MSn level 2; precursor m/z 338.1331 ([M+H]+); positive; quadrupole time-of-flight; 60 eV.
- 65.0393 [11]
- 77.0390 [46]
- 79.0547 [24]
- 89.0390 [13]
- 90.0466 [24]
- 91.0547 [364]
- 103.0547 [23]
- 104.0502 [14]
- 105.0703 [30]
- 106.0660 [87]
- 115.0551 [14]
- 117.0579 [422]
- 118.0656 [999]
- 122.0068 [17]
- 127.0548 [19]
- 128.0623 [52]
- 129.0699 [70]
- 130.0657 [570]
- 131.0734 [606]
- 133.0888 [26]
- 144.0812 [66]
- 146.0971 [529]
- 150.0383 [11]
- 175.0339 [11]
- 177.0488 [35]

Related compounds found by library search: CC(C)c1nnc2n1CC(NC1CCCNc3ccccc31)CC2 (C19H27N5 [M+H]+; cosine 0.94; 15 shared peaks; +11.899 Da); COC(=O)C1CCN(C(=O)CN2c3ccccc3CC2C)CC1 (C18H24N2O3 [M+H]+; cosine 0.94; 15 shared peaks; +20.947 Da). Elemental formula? C19H19N3OS. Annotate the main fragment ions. 146.0971 C10H12N+; 131.0734 C9H9N+; 130.0657 C9H8N+; 129.0699 C10H9+; 118.0656 C8H8N+; 117.0579 C8H7N+; 106.0660 C7H8N+; 91.0547 C7H7+. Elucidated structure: CC1Cc2ccccc2N1CC(=O)Nc1sc2c(c1C#N)CCC2. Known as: N-{3-cyano-4H,5H,6H-cyclopenta[b]thiophen-2-yl}-2-(2-methyl-2,3-dihydro-1H-indol-1-yl)acetamide.
